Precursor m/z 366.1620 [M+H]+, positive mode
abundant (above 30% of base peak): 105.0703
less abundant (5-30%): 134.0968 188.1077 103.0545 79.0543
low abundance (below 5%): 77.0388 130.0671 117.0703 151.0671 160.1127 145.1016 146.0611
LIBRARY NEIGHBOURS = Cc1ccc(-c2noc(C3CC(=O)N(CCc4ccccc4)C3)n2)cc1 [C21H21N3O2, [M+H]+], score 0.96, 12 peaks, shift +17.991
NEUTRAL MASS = 365.1540
FORMULA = C21H20FN3O2
FRAGMENTS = 134.0968 C9H12N+, 105.0703 C8H9+, 103.0545 C8H7+, 79.0543 C6H7+, 77.0388 C6H5+
RDBE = 13
SMILES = c1(CCN2CC(c3nc(-c4ccc(C)c(F)c4)no3)CC2=O)ccccc1
NAME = 4-[3-(3-fluoro-4-methylphenyl)-1,2,4-oxadiazol-5-yl]-1-(2-phenylethyl)pyrrolidin-2-one
INSTRUMENT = Bruker timsTOF Pro 2
COLLISION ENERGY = 40 eV
CCS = 187.3
